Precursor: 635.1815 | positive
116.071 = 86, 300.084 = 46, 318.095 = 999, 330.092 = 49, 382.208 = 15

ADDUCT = [2M+H]+
FORMULA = C14H14F3NO4
SMILES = O=C(O)C1CCN(C(=O)Cc2ccc(OC(F)(F)F)cc2)C1
INSTRUMENT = Bruker timsTOF Pro 2
COLLISION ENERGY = 40 eV
CCS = 233.1
